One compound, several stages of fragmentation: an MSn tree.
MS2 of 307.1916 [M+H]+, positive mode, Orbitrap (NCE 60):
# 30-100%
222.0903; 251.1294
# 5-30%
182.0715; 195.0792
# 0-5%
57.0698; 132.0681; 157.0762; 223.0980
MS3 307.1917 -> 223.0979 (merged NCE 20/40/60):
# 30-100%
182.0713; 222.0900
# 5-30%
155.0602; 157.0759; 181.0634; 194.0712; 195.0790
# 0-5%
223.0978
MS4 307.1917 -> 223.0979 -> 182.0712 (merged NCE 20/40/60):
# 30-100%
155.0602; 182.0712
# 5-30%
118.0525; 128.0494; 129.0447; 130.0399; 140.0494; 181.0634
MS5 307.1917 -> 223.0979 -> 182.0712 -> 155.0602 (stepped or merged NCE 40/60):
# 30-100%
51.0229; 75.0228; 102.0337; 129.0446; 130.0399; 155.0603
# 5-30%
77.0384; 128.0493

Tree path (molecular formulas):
C19H23N4+ -(C6H12)-> C13H11N4+ -(C2H3N)-> C11H8N3+ -(CHN)-> C10H7N2+
Formula	C19H22N4
Smiles	CCCc1cc(NC(C)CC)n2c(nc3ccccc32)c1C#N
